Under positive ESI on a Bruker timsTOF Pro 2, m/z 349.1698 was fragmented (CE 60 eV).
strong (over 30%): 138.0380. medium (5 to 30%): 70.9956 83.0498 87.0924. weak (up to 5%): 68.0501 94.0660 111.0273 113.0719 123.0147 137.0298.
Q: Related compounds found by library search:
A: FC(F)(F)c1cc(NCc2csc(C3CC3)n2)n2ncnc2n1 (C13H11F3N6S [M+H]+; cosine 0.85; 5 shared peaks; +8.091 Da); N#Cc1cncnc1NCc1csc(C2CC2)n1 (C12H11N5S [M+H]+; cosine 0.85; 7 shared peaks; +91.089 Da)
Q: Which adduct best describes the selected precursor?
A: [M+H]+
Q: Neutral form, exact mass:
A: 348.1620
Q: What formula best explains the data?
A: C17H24N4O2S
Q: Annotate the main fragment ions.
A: 138.0380 C7H8NS+; 87.0924 C4H11N2+; 83.0498 C5H7O+
Q: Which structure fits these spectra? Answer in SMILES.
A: CC1CC1C(=O)N1CCN(C(=O)NCc2csc(C3CC3)n2)CC1
